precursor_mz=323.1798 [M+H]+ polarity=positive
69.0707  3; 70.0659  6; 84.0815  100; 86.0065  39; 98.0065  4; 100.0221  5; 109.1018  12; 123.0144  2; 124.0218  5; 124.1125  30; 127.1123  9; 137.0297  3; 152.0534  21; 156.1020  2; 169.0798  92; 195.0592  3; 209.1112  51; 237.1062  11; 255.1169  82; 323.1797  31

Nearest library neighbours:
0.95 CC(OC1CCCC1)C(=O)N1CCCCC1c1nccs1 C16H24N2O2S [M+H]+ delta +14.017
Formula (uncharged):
C17H26N2O2S
Chemical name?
2-(cyclopentyloxy)-1-[2-(1,3-thiazol-2-yl)piperidin-1-yl]butan-1-one
Compound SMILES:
CCC(OC1CCCC1)C(=O)N1CCCCC1c1nccs1
Instrument:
Bruker timsTOF Pro 2
Which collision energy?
stepped 20/40/60 eV
Collision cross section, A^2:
175.2
